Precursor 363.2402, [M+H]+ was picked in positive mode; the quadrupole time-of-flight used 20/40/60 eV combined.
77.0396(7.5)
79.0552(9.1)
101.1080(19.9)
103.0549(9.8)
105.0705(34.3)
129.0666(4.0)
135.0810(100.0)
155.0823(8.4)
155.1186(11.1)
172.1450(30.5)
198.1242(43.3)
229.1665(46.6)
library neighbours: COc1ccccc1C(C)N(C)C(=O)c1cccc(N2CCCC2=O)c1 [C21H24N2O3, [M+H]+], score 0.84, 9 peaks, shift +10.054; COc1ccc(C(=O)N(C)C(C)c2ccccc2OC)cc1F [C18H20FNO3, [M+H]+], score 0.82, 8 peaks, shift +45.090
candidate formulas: C12H30N10OS (+1.2 ppm), C19H30N4O3 (+3.1 ppm), C17H32F2N4S (+3.7 ppm), C19H38O2S2 (+4.4 ppm), C14H28F2N8O (-6.9 ppm); 21 CHNOPSFCl formulas within 10 ppm
formula: C19H30N4O3
precursor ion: C19H31N4O3+
fragments: 229.1665 C10H21N4O2+, 198.1242 C9H16N3O2+, 135.0810 C9H11O+
groups: amide, methoxy, tertiary amine, urea, benzene ring, piperazine
smiles: c1ccc(C(C)N(C)C(=O)NCCC(=O)N2CCN(C)CC2)c(OC)c1
